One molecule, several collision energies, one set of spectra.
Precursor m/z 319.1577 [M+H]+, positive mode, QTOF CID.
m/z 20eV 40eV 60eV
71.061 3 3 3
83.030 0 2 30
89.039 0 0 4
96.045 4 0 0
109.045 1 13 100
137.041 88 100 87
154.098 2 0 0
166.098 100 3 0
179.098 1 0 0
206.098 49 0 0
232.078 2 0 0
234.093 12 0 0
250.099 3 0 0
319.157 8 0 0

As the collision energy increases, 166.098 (C8H12N3O+) gives way to 109.045 (C7H6F+) as the dominant ion.
{"fragments": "206.098 C12H13FNO+; 166.098 C8H12N3O+; 137.041 C8H6FO+; 109.045 C7H6F+", "formula": "C16H19FN4O2", "smiles": "Cc1ccc(F)c(C(=O)N2CCCC2c2nc(N(C)C)no2)c1"}
